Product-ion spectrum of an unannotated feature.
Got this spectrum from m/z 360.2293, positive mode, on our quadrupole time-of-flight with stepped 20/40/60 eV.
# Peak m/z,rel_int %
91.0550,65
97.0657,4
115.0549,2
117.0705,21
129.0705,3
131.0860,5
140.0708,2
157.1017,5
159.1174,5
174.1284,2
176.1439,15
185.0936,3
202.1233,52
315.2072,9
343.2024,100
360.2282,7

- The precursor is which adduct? [M+H]+
- Neutral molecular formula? C20H29N3O3
- Please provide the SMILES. NC(=O)C1(CNC(=O)N2CCC(Cc3ccccc3)CC2)CCOCC1
